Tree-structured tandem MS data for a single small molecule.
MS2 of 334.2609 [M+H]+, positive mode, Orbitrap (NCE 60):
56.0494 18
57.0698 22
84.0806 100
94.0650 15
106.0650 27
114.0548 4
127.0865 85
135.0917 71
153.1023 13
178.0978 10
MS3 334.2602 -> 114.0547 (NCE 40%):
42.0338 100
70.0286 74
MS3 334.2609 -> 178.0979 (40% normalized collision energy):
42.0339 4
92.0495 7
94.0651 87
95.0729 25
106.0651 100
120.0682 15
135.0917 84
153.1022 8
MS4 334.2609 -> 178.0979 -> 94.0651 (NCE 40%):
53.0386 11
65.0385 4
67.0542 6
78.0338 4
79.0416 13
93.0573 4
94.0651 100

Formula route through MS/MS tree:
C18H32N5O+ -(C9H20N2)-> C9H12N3O+ -(C3H4N2O)-> C6H8N+
1. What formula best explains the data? C18H31N5O
2. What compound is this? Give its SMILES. CN(C)c1cccc(CNC(=O)NC2CCN(C(C)(C)C)CC2)n1
